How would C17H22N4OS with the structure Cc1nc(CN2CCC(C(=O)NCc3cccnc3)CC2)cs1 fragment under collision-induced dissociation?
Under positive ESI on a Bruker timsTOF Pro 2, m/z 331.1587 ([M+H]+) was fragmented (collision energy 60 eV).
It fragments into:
major (above 30% of base peak): m/z 70.995	112.022 [C5H6NS+]
moderate (5-30%): m/z 82.065 [C5H8N+]	92.050 [C6H6N+]
minor (below 5%): m/z 96.081 [C6H10N+]
CCS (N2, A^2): 178.5
